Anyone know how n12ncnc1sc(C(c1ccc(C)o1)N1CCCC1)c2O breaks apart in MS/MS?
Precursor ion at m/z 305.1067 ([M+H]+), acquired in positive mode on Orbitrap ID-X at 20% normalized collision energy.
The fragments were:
{234.0332, 1.00} C10H8N3O2S+, {72.0805, 0.55} C4H10N+, {206.0383, 0.09} C9H8N3OS+, {305.1070, 0.06} C14H17N4O2S+
